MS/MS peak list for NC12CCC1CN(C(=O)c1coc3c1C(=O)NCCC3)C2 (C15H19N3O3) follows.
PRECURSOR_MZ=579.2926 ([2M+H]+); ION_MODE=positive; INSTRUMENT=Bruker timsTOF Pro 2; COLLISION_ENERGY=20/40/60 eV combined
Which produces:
strong (>30%): 230.0939 [C12H12N3O2+] 272.1397 [C15H18N3O2+] 290.1505 [C15H20N3O3+]
medium (5-30%): 218.0939 [C11H12N3O2+]
weak (<5%): 274.1561
